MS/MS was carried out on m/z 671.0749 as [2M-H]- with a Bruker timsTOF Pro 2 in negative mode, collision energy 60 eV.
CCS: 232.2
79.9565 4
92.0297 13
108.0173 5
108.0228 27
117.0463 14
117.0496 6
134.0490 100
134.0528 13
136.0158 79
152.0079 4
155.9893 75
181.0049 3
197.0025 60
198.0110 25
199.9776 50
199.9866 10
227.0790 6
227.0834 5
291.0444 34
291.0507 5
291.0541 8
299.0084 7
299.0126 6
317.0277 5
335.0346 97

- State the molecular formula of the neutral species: C14H12N2O6S
- Substructures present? carboxylic acid; amide; phenol; aniline nitrogen; sulfonamide; benzene ring
- Candidate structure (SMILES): NC(=O)c1ccccc1NS(=O)(=O)c1ccc(O)c(C(=O)O)c1
